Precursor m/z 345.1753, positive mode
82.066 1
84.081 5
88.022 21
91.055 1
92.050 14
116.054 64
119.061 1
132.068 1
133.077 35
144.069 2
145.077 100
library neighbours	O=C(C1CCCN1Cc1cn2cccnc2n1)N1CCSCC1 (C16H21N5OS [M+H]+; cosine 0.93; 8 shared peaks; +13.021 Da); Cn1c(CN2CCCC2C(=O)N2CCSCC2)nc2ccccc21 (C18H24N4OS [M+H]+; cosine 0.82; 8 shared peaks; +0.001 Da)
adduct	[M+H]+
candidate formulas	C18H24N4OS (+2.7 ppm), C12H24ClF3N6 (-6.6 ppm), C11H29N4O4PS (+9.6 ppm); 50 CHNOPSFCl formulas within 10 ppm
formula	C18H24N4OS
fragments	145.077 C9H9N2+; 133.077 C8H9N2+; 116.054 C5H10NS+; 92.050 C6H6N+; 88.022 C3H6NS+
smiles	Cc1ccc2ncc(CN3CCCC3C(=O)N3CCSCC3)n2c1
name	4-[1-({6-methylimidazo[1,2-a]pyridin-3-yl}methyl)pyrrolidine-2-carbonyl]thiomorpholine
instrument	Bruker timsTOF Pro 2
collision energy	60 eV
ccs	183.1
